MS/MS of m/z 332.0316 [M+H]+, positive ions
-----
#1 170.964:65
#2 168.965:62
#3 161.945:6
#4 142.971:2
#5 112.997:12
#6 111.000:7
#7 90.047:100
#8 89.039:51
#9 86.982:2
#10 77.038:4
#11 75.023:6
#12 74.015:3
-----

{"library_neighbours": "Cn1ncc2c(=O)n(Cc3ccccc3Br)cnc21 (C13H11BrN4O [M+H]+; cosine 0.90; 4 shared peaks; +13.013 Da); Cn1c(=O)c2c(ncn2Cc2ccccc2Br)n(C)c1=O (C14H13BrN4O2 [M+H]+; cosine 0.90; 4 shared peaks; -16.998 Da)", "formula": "C13H18BrNO2S", "fragments": "168.965 C7H6Br+, 90.047 C7H6+, 89.039 C7H5+, 77.038 C6H5+, 75.023 C6H3+", "rdbe": "5", "name": "2-[(4-bromophenyl)methanesulfinyl]-N-(2-methylpropyl)acetamide", "smiles": "CC(C)CNC(=O)CS(=O)Cc1ccc(Br)cc1", "instrument": "Bruker timsTOF Pro 2", "collision_energy": "60 eV", "ccs": "164.6"}
